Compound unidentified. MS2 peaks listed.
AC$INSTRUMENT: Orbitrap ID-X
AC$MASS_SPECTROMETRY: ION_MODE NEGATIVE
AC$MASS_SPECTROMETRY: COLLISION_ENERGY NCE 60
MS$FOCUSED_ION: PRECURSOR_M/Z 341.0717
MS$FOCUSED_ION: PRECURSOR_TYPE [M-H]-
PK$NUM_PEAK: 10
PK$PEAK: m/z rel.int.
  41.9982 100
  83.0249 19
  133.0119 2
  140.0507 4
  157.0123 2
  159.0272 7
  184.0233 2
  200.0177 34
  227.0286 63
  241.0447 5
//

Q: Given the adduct [M-H]-, what is the neutral mass? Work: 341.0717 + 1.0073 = 342.0790 Da.
Candidates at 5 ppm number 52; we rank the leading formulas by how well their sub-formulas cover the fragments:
C16H14N4O3S +0.9 ppm, 100%
C13H15FN4O4S -2.4 ppm, 100%
C11H15ClN8OS +3.4 ppm, 100%
C14H19N2O4PS -3.9 ppm, 100%
C10H15N8O2PS +3.9 ppm, 100%
Tie-break: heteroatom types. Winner C16H14N4O3S (+0.9 ppm, RDBE 12); runner-up C13H15FN4O4S needs more element kinds.
Fragment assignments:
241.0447 C13H9N2OS-, loss of C3H4N2O2
227.0286 C12H7N2OS-, loss of C4H6N2O2
83.0249 C3H3N2O-, loss of C13H10N2O2S
41.9982 CNO-, loss of C15H13N3O2S; cyanate
Fragmentation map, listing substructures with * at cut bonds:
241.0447 *Cn1cnc2sc(-c3ccccc3)cc2c1=O
227.0286 *n1cnc2sc(-c3ccccc3)cc2c1=O
Structure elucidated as c1ccccc1-c1cc2c(=O)n(CC(=O)NC(=O)NC)cnc2s1; its formula is C16H14N4O3S.
